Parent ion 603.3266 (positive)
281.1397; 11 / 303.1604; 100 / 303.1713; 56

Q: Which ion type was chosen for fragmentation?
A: [2M+H]+
Q: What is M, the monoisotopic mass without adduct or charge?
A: 301.1590
Q: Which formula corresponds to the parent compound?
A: C17H20FN3O
Q: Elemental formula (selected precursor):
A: C34H41F2N6O2+
Q: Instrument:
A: Bruker timsTOF Pro 2
Q: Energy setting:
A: 40 eV
Q: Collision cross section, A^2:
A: 234.6
